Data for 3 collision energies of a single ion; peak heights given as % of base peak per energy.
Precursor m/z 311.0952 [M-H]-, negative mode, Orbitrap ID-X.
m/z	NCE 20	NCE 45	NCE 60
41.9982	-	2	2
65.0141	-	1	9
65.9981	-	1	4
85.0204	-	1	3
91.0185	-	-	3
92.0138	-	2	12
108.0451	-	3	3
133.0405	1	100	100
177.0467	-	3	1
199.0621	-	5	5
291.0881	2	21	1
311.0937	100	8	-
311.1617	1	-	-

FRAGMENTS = 291.0881 C16H11N4O2-
FORMULA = C16H13FN4O2
SMILES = Oc1cccc(Nc2ncc(F)c(Nc3cccc(O)c3)n2)c1
